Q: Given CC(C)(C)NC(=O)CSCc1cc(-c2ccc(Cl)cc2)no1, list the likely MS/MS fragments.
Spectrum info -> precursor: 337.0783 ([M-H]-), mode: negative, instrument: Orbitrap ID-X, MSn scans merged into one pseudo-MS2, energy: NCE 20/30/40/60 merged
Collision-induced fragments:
41.003  4.4
57.975  62.6
58.996  18.2
72.975  9.0
73.012  64.4
101.006  100.0
126.092  14.4
140.107  4.7
146.064  33.8
154.087  19.2
200.074  5.9
204.021  6.0
222.985  5.3
303.090  20.9
337.077  27.1
